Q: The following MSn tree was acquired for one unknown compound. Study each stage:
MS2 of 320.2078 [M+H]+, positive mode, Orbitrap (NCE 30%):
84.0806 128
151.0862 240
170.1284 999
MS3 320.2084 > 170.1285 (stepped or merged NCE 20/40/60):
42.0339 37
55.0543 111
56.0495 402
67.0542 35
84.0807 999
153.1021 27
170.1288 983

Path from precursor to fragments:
C16H26N5O2+ -(C8H10N2O)-> C8H16N3O+
- Which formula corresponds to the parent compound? C16H25N5O2
- Assigned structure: CC(C)n1ccc(CC(=O)N2CCCC(N3CCNC3=O)C2)n1
